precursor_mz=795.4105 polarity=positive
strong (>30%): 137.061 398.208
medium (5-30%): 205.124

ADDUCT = [2M+H]+
FORMULA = C22H27N3O4
GROUPS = amide, methoxy, secondary amine, benzene ring, pyrrolidine
SMILES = COc1cc(CNC(=O)c2ncoc2C2C3CNC2C3)ccc1OC1CCCC1
INSTRUMENT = Bruker timsTOF Pro 2
COLLISION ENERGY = 20/40/60 eV combined
CCS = 276.6
